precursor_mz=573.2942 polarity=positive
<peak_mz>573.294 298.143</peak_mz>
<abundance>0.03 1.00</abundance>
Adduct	[2M+Na]+
Formula	C16H21NO3
Precursor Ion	C32H42N2NaO6+
Instrument	Bruker timsTOF Pro 2
Collision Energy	stepped 20/40/60 eV
Ccs	243.0
